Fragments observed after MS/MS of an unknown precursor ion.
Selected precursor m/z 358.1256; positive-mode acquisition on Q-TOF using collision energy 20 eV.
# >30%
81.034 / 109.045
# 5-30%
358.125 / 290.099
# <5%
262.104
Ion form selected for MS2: [M+H]+
What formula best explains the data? C20H17F2NO3
Enter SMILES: O=C(COc1ccc(F)cc1)N(Cc1ccc(F)cc1)Cc1ccco1
